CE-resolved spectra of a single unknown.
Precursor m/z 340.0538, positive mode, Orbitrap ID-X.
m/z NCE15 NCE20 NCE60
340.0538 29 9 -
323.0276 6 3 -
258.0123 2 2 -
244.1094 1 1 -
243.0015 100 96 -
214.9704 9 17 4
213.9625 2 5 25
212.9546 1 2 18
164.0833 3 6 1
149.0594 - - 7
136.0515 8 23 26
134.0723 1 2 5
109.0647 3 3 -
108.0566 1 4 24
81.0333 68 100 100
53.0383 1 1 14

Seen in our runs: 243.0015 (C10H12BrO2+) tops the low-energy scan, 81.0333 (C5H5O+) tops the high-energy scan.
So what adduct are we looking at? [M+H]+. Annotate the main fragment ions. 243.0015 C10H12BrO2+, 214.9704 C8H8BrO2+, 213.9625 C8H7BrO2+, 212.9546 C8H6BrO2+, 81.0333 C5H5O+, 53.0383 C4H5+. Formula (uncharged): C15H18BrNO3. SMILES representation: CCOc1c(CNCc2ccco2)cc(Br)cc1OC.
